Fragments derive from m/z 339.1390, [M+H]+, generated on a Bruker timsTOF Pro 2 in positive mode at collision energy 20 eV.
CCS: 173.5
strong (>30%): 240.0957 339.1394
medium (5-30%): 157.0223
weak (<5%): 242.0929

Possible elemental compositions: C16H20ClFN4O (+2.2 ppm), C8H18F4N6O4 (-2.5 ppm), C16H19F5O2 (+3.6 ppm), C11H20F2N6O2S (-5.7 ppm), C9H14F4N10 (-6.4 ppm); 63 CHNOPSFCl formulas within 10 ppm. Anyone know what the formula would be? C16H20ClFN4O. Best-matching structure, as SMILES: OCc1cn(C2CCCN(CCc3c(F)cccc3Cl)C2)nn1.
